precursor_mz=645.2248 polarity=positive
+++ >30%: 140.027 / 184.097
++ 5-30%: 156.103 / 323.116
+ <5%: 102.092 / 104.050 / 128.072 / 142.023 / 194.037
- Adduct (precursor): [2M+H]+
- Molecular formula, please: C16H19ClN2O3
- Interpreted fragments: 323.116 C16H20ClN2O3+; 184.097 C9H14NO3+; 156.103 C8H14NO2+; 140.027 C7H7ClN+
- Translate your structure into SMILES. Clc1ccccc1N1CC(C(=O)N2CCCOCC2)CC1=O
- MS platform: Bruker timsTOF Pro 2
- Energy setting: 60 eV
- CCS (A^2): 246.6
